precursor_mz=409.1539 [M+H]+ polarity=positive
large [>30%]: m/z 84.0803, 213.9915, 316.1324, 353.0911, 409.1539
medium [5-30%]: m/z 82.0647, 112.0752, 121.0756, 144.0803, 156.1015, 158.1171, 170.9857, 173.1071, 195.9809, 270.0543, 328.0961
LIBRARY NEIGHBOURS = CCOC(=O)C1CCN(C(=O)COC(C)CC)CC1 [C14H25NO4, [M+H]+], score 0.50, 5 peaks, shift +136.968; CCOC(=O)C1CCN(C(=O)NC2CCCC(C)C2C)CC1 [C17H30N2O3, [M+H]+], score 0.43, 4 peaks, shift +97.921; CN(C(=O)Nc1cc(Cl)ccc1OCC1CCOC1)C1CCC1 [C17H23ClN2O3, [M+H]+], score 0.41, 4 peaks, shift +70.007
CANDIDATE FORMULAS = C18H24N4O5S (-0.3 ppm), C15H31ClFO7P (-3.4 ppm), C14H31F2N2O3PS2 (-3.8 ppm); 86 CHNOPSFCl formulas within 5 ppm
FORMULA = C18H24N4O5S
FRAGMENTS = 353.0911 C14H17N4O5S+; 158.1171 C8H16NO2+; 112.0752 C6H10NO+; 84.0803 C5H10N+; 82.0647 C5H8N+
SMILES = CCCCn1c(=O)[nH]c2c(C(=O)N3CCC(C(=O)OCC)CC3)snc2c1=O
INSTRUMENT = Orbitrap ID-X
COLLISION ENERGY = stepped or merged NCE 20/30/60
